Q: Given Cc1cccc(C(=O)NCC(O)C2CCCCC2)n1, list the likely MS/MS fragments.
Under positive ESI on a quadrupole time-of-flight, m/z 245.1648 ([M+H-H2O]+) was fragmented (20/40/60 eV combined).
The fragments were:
peak                  m/z                   Relative intensity
1                     92.050                1.000
2                     109.101               0.116
3                     120.045               0.275
4                     137.072               0.469
5                     149.071               0.343
6                     227.153               0.050
7                     245.165               0.481
Ion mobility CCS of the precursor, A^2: 158.5
